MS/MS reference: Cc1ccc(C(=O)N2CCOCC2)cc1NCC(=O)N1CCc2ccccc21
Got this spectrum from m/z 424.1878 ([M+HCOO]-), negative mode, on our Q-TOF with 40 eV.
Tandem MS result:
| m/z | rel. int. | ion |
|---|---|---|
| 116.050 | 3 | C8H6N- |
| 118.065 | 100 | C8H8N- |
| 162.038 | 16 |  |
| 237.071 | 26 |  |
| 363.096 | 13 |  |
CCS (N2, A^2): 202.5
